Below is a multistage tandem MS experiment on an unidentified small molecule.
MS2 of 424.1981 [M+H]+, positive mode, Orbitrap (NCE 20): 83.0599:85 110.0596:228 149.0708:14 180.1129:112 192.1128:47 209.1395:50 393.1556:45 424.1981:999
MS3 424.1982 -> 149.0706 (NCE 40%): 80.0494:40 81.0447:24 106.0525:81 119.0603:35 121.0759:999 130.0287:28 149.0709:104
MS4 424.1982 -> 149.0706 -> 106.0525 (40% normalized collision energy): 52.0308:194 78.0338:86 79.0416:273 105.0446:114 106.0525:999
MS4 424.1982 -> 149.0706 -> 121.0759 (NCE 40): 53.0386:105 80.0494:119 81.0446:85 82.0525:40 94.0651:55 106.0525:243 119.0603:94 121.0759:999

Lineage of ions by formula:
C22H26N5O4+ -(C14H17N3O3)-> C8H9N2O+ -(C2H3O)-> C6H6N2+
C22H26N5O4+ -(C14H17N3O3)-> C8H9N2O+ -(CO)-> C7H9N2+
{"formula": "C22H25N5O4", "smiles": "CN1C(=O)CC(CNC(=O)CCCN2C(=O)c3ccccc3C2=O)C1c1nccn1C"}
